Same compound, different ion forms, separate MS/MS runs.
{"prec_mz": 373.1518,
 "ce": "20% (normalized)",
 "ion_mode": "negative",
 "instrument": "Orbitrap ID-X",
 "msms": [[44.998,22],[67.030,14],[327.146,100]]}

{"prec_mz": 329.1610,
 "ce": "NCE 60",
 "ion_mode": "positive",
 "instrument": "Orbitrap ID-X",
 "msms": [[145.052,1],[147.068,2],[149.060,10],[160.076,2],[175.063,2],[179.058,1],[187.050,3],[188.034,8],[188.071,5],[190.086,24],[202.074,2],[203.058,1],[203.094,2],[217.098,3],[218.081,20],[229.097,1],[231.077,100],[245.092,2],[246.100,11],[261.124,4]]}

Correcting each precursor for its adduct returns 328.1536 from 373.1518 as [M+HCOO]-, 328.1537 from 329.1610 as [M+H]+.
What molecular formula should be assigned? C17H20N4O3. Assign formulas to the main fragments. from the [M+H]+ precursor, 246.100 C13H14N2O3+; 231.077 C12H11N2O3+; 218.081 C12H12NO3+; 190.086 C11H12NO2+; 188.071 C11H10NO2+. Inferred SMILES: COc1ccc(OC)c2c1cc(C(=O)NCCn1ccnc1)n2C.
